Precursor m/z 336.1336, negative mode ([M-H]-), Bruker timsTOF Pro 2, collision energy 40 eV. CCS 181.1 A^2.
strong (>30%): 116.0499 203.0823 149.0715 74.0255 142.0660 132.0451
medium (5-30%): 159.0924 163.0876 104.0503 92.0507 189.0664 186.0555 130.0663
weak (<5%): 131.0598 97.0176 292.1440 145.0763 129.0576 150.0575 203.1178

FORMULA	C19H19N3O3
SMILES	O=C(CCc1ccccn1)NC(Cc1c[nH]c2ccccc12)C(=O)O
NAME	3-(1H-indol-3-yl)-2-[3-(pyridin-2-yl)propanamido]propanoic acid
